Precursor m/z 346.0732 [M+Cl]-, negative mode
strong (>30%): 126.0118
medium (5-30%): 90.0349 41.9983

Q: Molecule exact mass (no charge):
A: 311.1037
Q: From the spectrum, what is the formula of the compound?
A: C14H18ClN3O3
Q: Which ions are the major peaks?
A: 126.0118 C6H5ClN-, 90.0349 C6H4N-, 41.9983 CNO-
Q: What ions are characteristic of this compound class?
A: 41.9983 = cyanate
Q: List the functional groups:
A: amide; alcohol; tertiary amine; benzene ring; piperidine; aryl chloride
Q: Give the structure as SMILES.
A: NC(=O)C1(O)CCCN(CC(=O)Nc2ccccc2Cl)C1
Q: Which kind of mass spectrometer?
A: Orbitrap ID-X
Q: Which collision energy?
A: 60% (normalized)
